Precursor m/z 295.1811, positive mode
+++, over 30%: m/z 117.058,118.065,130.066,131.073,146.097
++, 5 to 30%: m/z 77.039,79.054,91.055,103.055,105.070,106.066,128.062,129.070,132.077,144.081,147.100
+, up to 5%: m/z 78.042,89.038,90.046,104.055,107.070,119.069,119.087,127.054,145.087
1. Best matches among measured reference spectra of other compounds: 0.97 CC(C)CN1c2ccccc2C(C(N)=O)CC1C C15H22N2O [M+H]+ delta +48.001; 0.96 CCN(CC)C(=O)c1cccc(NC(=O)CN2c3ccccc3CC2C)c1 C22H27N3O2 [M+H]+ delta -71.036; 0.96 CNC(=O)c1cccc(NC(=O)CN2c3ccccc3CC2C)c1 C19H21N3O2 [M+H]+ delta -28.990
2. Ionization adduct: [M+H]+
3. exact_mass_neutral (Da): 294.1732
4. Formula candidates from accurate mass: C16H23FN2O2 (-1.8 ppm), C19H22N2O (+2.1 ppm), C11H26N4O3S (+4.3 ppm), C13H27ClN2O3 (+9.5 ppm); 15 CHNOPSFCl formulas within 10 ppm
5. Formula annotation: C19H22N2O
6. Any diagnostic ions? 91.055 = benzyl/tropylium; 77.039 = phenyl
7. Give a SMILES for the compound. CCc1ccc(NC(=O)C2CC(C)Nc3ccccc32)cc1
8. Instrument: Bruker timsTOF Pro 2
9. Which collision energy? 60 eV
10. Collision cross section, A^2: 178.4
